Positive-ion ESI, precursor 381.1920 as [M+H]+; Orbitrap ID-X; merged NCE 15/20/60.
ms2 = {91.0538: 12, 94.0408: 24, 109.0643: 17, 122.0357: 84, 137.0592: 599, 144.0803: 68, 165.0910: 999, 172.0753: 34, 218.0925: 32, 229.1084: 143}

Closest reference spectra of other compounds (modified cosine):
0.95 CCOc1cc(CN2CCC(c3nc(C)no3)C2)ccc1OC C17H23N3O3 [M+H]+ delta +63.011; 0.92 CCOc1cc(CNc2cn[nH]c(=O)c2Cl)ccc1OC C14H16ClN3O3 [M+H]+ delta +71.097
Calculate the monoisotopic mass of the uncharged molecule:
380.1848
Best-fit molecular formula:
C21H24N4O3
Q: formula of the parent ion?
C21H25N4O3+
What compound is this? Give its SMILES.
CCOc1cc(CNC(=O)c2cn(-c3ccc(C)c(C)c3)nn2)ccc1OC
Name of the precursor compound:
1-(3,4-dimethylphenyl)-N-(3-ethoxy-4-methoxybenzyl)-1H-1,2,3-triazole-4-carboxamide
